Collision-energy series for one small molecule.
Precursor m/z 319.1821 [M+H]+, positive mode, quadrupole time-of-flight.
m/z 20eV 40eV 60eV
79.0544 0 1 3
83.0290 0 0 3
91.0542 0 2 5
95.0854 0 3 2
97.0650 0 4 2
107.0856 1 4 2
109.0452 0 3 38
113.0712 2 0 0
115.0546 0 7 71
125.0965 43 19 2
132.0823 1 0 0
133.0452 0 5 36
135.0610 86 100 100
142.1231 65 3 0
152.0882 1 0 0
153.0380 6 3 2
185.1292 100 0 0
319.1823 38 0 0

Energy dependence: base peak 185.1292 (C9H17N2O2+) at low CE -> 135.0610 (C9H8F+) at high CE.
Question: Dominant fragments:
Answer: 185.1292 C9H17N2O2+; 142.1231 C8H16NO+; 135.0610 C9H8F+; 133.0452 C9H6F+; 125.0965 C8H13O+; 115.0546 C9H7+; 109.0452 C7H6F+
Question: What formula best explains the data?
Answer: C18H23FN2O2
Question: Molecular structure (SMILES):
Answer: CC1(C)C(NC(=O)NC2CCc3cc(F)ccc32)C2CCOC21
Question: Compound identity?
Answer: 3-{7,7-dimethyl-2-oxabicyclo[3.2.0]heptan-6-yl}-1-(5-fluoro-2,3-dihydro-1H-inden-1-yl)urea
